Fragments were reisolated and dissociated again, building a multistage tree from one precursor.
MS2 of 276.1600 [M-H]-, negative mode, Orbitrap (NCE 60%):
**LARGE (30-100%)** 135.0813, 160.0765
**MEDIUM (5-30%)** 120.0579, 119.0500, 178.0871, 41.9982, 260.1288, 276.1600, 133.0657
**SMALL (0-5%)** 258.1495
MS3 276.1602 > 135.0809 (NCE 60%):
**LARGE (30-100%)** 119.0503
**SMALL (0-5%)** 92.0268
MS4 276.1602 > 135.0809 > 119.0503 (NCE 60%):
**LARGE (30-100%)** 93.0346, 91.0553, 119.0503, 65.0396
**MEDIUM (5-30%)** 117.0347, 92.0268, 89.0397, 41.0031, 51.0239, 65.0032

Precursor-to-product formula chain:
C16H22NO3- -(C7H11NO2)-> C9H11O- -(CH4)-> C8H7O-
Give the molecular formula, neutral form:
C16H23NO3
Structure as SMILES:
CC(C)c1ccc(C(=O)NC2CCCCC2O)c(O)c1
